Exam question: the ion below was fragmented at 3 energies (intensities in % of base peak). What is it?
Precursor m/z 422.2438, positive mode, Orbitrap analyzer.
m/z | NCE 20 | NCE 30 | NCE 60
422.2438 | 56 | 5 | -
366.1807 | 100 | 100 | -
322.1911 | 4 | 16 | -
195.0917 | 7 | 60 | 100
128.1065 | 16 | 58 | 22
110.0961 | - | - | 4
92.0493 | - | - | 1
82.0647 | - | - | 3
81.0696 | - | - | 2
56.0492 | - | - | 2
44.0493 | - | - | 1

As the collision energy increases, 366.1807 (C21H24N3O3+) gives way to 195.0917 (C13H11N2+) as the dominant ion.
adduct	[M+H]+
formula	C25H31N3O3
smiles	CC(C)(C)OC(=O)N1CCC(C(CO)n2c(-c3ccccc3)nc3ccccc32)CC1
